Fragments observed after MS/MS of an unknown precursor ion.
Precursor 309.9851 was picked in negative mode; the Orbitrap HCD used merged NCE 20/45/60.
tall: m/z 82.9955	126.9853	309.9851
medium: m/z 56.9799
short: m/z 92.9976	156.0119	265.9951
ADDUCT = [M-H]-
NEUTRAL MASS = 310.9922
FORMULA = C12H9NO5S2
RDBE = 9
GROUPS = carboxylic acid; amide; sulfonamide; benzene ring; thiophene
SMILES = O=C(O)c1ccc(C(=O)NS(=O)(=O)c2ccccc2)s1
